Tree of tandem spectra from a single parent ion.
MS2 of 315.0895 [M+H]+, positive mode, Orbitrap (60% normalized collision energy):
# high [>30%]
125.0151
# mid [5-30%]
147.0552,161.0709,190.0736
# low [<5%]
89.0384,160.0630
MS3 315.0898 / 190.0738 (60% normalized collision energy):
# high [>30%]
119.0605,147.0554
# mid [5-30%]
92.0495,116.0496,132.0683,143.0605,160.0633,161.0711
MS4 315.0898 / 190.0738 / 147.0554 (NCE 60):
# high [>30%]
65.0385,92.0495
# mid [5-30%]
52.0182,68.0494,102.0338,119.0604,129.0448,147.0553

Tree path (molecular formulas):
C17H16ClN2O2+, minus C7H6Cl gives C10H10N2O2+, minus C2H3O gives C8H7N2O+
FORMULA: C17H15ClN2O2
SMILES: COc1cc(N)c2nc(OCc3cccc(Cl)c3)ccc2c1
